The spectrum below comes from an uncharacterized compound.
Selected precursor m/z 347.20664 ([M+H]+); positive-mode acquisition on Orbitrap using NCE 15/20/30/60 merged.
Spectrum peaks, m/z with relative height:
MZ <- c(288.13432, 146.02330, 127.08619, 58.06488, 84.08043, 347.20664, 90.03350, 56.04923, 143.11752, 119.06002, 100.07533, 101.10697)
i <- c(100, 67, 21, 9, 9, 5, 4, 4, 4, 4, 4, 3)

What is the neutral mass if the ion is [M+H]+? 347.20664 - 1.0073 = 346.1994 Da.
Mass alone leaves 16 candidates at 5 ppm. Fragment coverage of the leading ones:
C18H26N4O3 -3.3 ppm, 56%
C10H28ClFN8O2 -4.1 ppm, 49%
C14H22N10O +4.5 ppm, 27%
The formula C18H26N4O3 best accounts for the observed fragments, at -3.3 ppm and RDBE 8.
Interpreting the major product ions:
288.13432 C15H18N3O3+, loss of C3H9N
146.02330 C8H4NO2+, loss of C10H23N3O
143.11752 C7H15N2O+, loss of C11H12N2O2
127.08619 C6H11N2O+, loss of C12H16N2O2
119.06002 C7H7N2+, loss of C11H20N2O3
90.03350 C6H4N+, loss of C12H23N3O3
84.08043 C5H10N+, loss of C13H17N3O3
58.06488 C3H8N+, loss of C15H19N3O3
56.04923 C3H6N+, loss of C15H21N3O3
Note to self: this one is CC(=O)N1CCCN(C(=O)Nc2ccc(C(=O)NC(C)C)cc2)CC1, C18H26N4O3.
